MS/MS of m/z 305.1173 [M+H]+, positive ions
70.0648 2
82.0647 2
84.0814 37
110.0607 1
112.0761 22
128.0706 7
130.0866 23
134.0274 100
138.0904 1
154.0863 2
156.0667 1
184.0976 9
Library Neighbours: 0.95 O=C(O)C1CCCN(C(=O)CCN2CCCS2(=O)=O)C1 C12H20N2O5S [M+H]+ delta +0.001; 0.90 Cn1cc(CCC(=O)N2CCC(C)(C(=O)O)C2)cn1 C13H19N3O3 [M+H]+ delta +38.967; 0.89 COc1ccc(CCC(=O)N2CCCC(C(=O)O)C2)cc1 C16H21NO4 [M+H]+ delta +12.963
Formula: C12H20N2O5S
Fragments: 184.0976 C9H14NO3+, 134.0274 C4H8NO2S+, 130.0866 C6H12NO2+, 128.0706 C6H10NO2+, 112.0761 C6H10NO+, 84.0814 C5H10N+
Rdbe: 4
Smiles: CC1(C(=O)O)CCN(C(=O)CCN2CCCS2(=O)=O)C1
Instrument: Bruker timsTOF Pro 2
Collision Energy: 40 eV
Ccs: 163.5
